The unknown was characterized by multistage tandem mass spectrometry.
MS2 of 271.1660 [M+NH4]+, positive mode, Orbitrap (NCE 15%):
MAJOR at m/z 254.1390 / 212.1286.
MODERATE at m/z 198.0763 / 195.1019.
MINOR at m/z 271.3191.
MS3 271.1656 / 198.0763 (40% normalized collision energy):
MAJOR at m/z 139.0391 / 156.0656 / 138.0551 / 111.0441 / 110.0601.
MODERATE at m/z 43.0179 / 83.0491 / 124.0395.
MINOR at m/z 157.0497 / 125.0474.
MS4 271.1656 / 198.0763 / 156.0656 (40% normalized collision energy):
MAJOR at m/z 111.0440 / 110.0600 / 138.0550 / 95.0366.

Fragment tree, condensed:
C13H23N2O4+, minus C4H11N gives C9H12NO4+, minus C2H2O gives C7H10NO3+
1. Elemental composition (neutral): C13H19NO4
2. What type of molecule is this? Pyrans / Pyranones and derivatives
3. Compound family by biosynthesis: Polyketides; Cyclic polyketides
4. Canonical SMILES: CCC(C)C(NC(C)=O)c1cc(OC)cc(=O)o1
5. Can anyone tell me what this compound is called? Campyrone A
6. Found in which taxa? Aspergillus niger
